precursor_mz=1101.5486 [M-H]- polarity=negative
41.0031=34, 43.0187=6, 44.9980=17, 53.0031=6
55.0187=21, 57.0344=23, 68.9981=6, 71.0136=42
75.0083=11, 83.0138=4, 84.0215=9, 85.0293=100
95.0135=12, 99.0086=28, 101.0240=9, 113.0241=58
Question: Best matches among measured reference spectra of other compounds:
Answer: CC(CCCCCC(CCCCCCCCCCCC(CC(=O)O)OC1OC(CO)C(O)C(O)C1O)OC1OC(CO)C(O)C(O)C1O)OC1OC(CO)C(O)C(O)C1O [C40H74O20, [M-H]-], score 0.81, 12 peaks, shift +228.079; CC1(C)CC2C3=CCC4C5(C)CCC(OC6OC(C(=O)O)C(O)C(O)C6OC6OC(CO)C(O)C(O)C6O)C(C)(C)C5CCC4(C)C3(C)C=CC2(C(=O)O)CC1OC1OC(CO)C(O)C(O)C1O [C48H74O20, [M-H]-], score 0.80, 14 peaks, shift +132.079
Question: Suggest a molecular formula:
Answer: C54H86O23
Question: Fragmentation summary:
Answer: 113.0241 C5H5O3-, 99.0086 C4H3O3-, 85.0293 C4H5O2-, 71.0136 C3H3O2-, 41.0031 C2HO-
Question: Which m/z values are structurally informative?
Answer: 113.0241 = hexuronic-acid or hexose ring fragment
Question: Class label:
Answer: Lipids and lipid-like molecules > Prenol lipids > Terpene glycosides
Question: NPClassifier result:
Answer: Terpenoids / Triterpenoids
Question: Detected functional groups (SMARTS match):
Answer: carboxylic acid, ester, alcohol, glycoside
Question: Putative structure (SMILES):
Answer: OC1C(OC(=O)C23CCC(C)(C)CC2C2=CCC4C5(C)CCC(OC6OC(C(=O)O)C(OC7OC(C)C(O)C(O)C7O)C(O)C6OC6OC(CO)C(O)C(O)C6O)C(C)(C)C5CCC4(C)C2(C)CC3)OC(CO)C(O)C1O
Question: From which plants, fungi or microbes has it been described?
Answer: Schefflera arboricola
Question: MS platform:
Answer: Orbitrap ID-X, MSn scans merged into one pseudo-MS2
Question: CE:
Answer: merged NCE 20/40/45/60
